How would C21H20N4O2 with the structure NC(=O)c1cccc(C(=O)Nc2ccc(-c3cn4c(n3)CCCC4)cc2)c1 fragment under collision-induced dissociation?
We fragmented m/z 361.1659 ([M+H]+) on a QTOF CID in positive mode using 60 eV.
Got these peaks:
DOMINANT, 30-100%: [92.0498	120.0449	148.0398	186.1156	212.1191	213.1266	288.1504	290.1297]
